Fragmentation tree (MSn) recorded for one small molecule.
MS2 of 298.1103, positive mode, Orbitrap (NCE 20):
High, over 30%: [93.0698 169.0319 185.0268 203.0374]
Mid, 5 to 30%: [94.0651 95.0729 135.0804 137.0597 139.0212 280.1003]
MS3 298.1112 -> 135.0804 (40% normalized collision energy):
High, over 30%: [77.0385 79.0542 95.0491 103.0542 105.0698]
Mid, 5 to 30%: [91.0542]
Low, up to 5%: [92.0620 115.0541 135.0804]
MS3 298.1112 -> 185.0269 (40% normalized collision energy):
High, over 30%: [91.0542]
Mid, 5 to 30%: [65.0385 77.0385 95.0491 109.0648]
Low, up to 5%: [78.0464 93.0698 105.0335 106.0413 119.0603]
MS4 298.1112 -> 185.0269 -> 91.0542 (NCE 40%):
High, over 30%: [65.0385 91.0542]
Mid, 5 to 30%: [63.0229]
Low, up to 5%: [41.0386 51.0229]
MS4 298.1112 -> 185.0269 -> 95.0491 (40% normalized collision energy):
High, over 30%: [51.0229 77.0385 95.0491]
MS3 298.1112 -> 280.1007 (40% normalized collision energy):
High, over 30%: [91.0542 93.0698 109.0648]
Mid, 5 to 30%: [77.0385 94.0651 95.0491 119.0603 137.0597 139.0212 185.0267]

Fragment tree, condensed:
C14H20NO4S+ -(C6H11NO)-> C8H9O3S+ -(CH2O3S)-> C7H7+
C14H20NO4S+ -(C6H11NO)-> C8H9O3S+ -(C2H2O2S)-> C6H7O+
C14H20NO4S+ -(H2O)-> C14H18NO3S+
{"adduct": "[M+H]+", "formula": "C14H19NO4S", "smiles": "COc1ccc(C)cc1S(=O)(=O)N1CC(O)(C2CC2)C1", "name": "3-cyclopropyl-1-(2-methoxy-5-methylbenzenesulfonyl)azetidin-3-ol"}
